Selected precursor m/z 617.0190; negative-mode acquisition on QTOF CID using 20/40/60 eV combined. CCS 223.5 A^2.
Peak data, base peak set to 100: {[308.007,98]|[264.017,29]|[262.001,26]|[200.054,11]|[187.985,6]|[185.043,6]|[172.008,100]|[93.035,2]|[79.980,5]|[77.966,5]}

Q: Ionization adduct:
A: [2M-H]-
Q: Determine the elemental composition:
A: C13H11NO4S2
Q: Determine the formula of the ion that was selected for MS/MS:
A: C26H21N2O8S4-
Q: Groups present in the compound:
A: carboxylic acid, sulfonamide, benzene ring
Q: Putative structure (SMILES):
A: NS(=O)(=O)c1ccc(Sc2ccccc2C(=O)O)cc1
